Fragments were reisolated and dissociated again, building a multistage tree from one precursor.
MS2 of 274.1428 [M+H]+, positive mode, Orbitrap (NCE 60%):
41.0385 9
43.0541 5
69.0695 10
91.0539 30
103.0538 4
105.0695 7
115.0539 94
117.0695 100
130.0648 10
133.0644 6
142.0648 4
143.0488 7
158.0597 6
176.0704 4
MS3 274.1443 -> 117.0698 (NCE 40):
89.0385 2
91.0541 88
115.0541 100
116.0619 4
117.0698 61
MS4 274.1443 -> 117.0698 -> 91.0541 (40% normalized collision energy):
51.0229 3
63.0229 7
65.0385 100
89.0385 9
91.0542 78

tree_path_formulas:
C16H20NO3+ -(C7H11NO3)-> C9H9+ -(C2H2)-> C7H7+
What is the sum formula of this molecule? C16H19NO3
In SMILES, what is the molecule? CCC1(C(=O)N2CCc3c(cccc3C(=O)O)C2)CC1
